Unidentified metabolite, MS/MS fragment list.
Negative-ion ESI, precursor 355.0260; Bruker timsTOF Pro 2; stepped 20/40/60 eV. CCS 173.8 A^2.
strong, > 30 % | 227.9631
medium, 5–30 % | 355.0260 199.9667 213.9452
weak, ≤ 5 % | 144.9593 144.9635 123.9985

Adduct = [M-H]-
Formula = C15H14Cl2N2O4
Smiles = O=C(CN1C(=O)c2cc(Cl)c(Cl)cc2C1=O)NCC1CCOC1
